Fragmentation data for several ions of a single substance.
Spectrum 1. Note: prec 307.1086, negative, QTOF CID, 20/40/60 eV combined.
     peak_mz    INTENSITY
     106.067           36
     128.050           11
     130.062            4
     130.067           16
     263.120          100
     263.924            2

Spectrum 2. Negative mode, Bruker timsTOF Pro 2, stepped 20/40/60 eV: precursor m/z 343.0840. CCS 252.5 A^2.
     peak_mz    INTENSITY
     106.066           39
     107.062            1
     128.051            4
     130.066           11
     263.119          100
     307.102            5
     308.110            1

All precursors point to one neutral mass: 308.1159 from 307.1086 as [M-H]-; 308.1146 from 343.0840 as [M+Cl]-.
{"formula": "C18H16N2O3", "fragments": "from the [M-H]- precursor, 263.120 C17H15N2O-; 130.067 C9H8N-; 128.050 C9H6N-; 106.067 C7H8N-", "smiles": "C(=O)(O)Cc1cccc(NC(=O)Cc2c[nH]c3ccccc23)c1", "name": "2-{3-[2-(1H-indol-3-yl)acetamido]phenyl}acetic acid"}
